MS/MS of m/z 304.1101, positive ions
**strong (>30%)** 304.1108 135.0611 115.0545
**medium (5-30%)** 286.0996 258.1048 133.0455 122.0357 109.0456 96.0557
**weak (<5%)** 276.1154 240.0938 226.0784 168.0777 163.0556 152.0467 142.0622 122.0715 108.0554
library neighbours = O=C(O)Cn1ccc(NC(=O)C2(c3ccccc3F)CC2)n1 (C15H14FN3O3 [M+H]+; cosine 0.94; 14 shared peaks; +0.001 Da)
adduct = [M+H]+
formula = C15H14FN3O3
rdbe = 10
groups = carboxylic acid; amide; benzene ring; pyrazole; aryl fluoride
smiles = O=C(O)Cn1ccc(NC(=O)C2(c3cccc(F)c3)CC2)n1
instrument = Bruker timsTOF Pro 2
collision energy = stepped 20/40/60 eV
ccs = 172.3
